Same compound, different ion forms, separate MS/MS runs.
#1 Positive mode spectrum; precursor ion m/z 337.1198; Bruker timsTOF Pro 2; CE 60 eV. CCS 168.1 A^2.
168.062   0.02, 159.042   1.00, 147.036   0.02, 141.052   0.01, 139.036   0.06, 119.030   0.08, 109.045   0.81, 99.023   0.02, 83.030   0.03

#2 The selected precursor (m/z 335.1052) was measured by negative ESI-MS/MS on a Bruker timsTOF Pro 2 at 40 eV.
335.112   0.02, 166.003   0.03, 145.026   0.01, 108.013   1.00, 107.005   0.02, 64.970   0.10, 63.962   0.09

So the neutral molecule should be 336.1125 from 337.1198 as [M+H]+, 336.1125 from 335.1052 as [M-H]-.
{"formula": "C14H19F3N2O2S", "fragments": "from the [M-H]- precursor, 108.013 C2H6NO2S-; 64.970 HO2S-; 63.962 O2S-", "smiles": "CCNS(=O)(=O)C1CCN(Cc2ccccc2C(F)(F)F)C1"}
